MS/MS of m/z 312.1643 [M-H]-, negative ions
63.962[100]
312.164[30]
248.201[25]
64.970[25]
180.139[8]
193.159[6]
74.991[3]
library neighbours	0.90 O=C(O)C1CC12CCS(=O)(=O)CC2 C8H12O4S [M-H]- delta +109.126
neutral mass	313.1712
candidate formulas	C9H27N7OS2 (-0.9 ppm), C16H27NO3S (+1.3 ppm), C16H25ClFN3 (-1.7 ppm), C11H28ClN5OS (+4.0 ppm), C13H25F2NO5 (+4.8 ppm); 12 CHNOPSFCl formulas within 5 ppm
formula	C16H27NO3S
rdbe	4
smiles	O=C(NC1CCS(=O)(=O)CC1)C1CCC2CCCCC2C1
instrument	Orbitrap ID-X
collision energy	NCE 45%
